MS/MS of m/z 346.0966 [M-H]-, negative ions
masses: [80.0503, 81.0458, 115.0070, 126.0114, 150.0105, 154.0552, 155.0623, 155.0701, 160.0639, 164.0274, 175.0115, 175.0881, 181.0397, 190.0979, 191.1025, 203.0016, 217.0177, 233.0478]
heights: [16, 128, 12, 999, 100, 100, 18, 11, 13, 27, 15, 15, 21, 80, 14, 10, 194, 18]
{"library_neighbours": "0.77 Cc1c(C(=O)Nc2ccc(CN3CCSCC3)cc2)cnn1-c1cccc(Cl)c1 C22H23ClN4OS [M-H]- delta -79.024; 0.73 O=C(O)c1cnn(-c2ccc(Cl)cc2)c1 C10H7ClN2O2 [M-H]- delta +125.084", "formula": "C17H18ClN3O3", "fragments": "217.0177 C11H6ClN2O-; 190.0979 C10H12N3O-; 81.0458 C4H5N2-", "smiles": "Cc1c(C(=O)NC(C)(C(=O)O)C2CC2)cnn1-c1cccc(Cl)c1", "name": "2-{[1-(3-chlorophenyl)-5-methyl-1H-pyrazol-4-yl]formamido}-2-cyclopropylpropanoic acid", "instrument": "Bruker timsTOF Pro 2", "collision_energy": "60 eV", "ccs": "190.4"}
